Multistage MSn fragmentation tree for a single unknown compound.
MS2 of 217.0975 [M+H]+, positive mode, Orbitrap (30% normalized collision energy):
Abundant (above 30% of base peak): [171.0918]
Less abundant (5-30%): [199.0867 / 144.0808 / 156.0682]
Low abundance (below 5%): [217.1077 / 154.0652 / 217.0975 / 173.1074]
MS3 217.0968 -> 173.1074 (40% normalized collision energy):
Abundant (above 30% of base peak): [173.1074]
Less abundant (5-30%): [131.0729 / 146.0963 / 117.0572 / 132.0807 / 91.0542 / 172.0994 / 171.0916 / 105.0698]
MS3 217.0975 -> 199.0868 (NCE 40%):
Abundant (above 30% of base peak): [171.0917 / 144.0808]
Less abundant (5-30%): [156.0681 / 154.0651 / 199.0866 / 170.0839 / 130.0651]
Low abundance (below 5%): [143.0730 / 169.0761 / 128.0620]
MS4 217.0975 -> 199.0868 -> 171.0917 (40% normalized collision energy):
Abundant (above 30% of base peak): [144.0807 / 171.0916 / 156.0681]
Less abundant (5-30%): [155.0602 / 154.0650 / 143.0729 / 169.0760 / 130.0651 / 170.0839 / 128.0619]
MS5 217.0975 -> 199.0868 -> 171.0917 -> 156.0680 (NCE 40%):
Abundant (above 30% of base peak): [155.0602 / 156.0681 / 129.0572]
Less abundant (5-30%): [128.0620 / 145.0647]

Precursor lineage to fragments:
C12H13N2O2+ -(CO2)-> C11H13N2+
C12H13N2O2+ -(H2O)-> C12H11N2O+ -(CO)-> C11H11N2+ -(CH3)-> C10H8N2+
1. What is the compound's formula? C12H12N2O2
2. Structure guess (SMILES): Cn1nc(C2CC2C(=O)O)c2ccccc21
